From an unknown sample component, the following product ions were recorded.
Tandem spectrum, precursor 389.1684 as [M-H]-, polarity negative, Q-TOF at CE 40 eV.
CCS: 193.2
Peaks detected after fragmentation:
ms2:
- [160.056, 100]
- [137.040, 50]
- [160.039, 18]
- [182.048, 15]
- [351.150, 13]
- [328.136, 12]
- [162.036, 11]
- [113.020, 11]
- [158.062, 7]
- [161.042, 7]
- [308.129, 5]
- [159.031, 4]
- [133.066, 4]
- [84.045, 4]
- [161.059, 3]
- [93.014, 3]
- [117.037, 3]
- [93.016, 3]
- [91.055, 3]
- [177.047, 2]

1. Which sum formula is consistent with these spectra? C21H24F2N2O3
2. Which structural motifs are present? amide; methoxy; benzene ring; aryl fluoride
3. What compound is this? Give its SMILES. COCC(C)(NC(=O)CC(NC(C)=O)c1c(F)cccc1F)c1ccccc1
4. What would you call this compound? 3-(2,6-difluorophenyl)-3-acetamido-N-(1-methoxy-2-phenylpropan-2-yl)propanamide
